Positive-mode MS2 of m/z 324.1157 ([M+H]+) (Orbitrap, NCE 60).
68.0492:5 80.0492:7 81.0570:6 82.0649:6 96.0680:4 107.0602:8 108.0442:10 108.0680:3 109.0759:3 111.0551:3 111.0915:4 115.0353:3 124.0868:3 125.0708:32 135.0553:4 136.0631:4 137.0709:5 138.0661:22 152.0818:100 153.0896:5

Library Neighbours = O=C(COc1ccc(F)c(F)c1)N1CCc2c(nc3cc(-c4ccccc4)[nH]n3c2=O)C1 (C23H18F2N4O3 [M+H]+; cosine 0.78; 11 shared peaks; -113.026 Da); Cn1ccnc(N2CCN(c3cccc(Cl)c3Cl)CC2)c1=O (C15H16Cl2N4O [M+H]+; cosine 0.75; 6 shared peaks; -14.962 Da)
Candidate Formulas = C16H19FNO3P (-0.7 ppm), C15H15F2N3O3 (+0.9 ppm), C18H14FN3O2 (+4.4 ppm); 29 CHNOPSFCl formulas within 5 ppm
Formula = C15H15F2N3O3
Fragments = 152.0818 C7H10N3O+; 138.0661 C6H8N3O+; 125.0708 C6H9N2O+
Smiles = Cn1[nH]c(=O)c2c1CN(C(=O)COc1cc(F)cc(F)c1)CC2
